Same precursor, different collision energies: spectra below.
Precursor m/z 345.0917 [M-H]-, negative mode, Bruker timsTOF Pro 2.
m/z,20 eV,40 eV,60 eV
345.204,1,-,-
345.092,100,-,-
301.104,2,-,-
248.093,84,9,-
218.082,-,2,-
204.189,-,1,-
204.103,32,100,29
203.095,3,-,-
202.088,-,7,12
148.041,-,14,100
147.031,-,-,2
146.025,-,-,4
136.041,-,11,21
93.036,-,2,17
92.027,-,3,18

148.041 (C8H6NO2-) becomes the base peak at high energy, while 345.092 (C17H17N2O4S-) holds that role at low energy.
- Proposed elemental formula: C17H18N2O4S
- Compound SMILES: CC1(C(=O)O)CCN(C(=O)c2cccc(OCc3cscn3)c2)C1
